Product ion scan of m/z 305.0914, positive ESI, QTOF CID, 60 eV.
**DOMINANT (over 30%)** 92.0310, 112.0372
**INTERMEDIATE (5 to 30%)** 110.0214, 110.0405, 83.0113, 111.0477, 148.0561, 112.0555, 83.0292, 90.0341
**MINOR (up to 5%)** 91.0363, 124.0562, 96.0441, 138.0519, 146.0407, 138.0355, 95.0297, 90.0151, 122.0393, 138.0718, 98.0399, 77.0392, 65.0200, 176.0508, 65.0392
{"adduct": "[M+H]+", "formula": "C13H12F4N2O2", "smiles": "O=C(Nc1ccccc1F)C1CC(=O)N(CC(F)(F)F)C1"}
